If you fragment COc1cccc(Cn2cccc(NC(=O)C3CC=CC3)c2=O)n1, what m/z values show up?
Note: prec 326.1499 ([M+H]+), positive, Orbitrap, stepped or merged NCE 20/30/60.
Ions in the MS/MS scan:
strong (>30%): 232.1081 140.0703 67.0540
medium (5-30%): 308.1395 79.0538 95.0488 94.0647
weak (<5%): 326.1495 92.0491 65.0382 53.0383 110.0471 123.0675 122.0599
